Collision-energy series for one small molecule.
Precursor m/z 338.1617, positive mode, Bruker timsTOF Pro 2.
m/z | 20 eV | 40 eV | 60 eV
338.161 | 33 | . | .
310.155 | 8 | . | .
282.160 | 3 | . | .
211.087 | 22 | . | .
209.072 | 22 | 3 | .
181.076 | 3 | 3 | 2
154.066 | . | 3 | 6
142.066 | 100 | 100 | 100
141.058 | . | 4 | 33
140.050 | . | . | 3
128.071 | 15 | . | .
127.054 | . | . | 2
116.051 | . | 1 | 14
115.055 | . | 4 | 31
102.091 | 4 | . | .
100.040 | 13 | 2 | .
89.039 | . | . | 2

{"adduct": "[M+H]+", "fragments": "142.066 C10H8N+; 141.058 C10H7N+; 128.071 C6H10NO2+; 100.040 C4H6NO2+", "formula": "C18H19N5O2", "smiles": "COC1CCN(C(=O)c2cn(Cc3ccc4ncccc4c3)nn2)C1"}
